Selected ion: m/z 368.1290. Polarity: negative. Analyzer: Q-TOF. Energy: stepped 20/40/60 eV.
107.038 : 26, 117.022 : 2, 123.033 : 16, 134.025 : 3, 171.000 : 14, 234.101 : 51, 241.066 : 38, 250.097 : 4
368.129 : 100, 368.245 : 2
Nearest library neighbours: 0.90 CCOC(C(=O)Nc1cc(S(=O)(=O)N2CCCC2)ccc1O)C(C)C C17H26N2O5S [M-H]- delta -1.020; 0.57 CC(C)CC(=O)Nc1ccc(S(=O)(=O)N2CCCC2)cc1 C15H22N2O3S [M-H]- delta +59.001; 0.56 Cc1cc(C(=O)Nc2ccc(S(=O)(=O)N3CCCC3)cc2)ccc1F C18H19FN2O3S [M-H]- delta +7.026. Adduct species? [M-H]-. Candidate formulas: C16H23N3O5S (+1.2 ppm), C17H16FN7O2 (+3.6 ppm), C13H27N3O5S2 (-8.0 ppm); 87 CHNOPSFCl formulas within 10 ppm. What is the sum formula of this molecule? C16H23N3O5S. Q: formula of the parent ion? C16H22N3O5S-. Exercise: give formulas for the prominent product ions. 241.066 C10H13N2O3S-, 171.000 C6H5NO3S-, 107.038 C6H5NO-. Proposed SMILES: CN1CCOC(C(=O)Nc2cc(S(=O)(=O)N3CCCC3)ccc2O)C1. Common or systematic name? N-[2-hydroxy-5-(pyrrolidine-1-sulfonyl)phenyl]-4-methylmorpholine-2-carboxamide.
